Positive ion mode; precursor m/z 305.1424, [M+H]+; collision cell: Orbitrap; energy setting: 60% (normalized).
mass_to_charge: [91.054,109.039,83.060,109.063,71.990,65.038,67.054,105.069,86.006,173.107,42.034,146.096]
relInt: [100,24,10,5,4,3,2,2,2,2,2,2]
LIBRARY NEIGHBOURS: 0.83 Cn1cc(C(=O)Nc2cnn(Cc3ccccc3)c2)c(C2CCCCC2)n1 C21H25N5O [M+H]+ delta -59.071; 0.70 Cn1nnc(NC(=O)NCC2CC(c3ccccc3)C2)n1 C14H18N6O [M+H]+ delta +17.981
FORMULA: C15H20N4OS
GROUPS: methoxy; tertiary amine; benzene ring; piperazine
SMILES: COCc1nsc(N2CCN(Cc3ccccc3)CC2)n1
